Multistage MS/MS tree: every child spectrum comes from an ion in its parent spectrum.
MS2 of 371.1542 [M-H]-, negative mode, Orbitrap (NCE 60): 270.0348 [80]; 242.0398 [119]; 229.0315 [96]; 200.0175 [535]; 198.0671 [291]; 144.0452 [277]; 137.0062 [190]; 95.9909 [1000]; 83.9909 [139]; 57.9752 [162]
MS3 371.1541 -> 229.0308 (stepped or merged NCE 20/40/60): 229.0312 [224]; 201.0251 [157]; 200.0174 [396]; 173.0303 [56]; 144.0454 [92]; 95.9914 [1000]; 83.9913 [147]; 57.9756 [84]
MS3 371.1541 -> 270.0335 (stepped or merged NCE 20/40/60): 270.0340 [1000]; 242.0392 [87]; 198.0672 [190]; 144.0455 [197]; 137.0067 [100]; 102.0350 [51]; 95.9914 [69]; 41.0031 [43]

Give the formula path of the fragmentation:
C19H23N4O2S- -(C6H15N)-> C13H8N3O2S-
Question: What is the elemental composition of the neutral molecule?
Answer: C19H24N4O2S
Question: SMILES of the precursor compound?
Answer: CC(C)N(C(=O)CSc1ccc(NC(=O)c2ccccc2)nn1)C(C)C
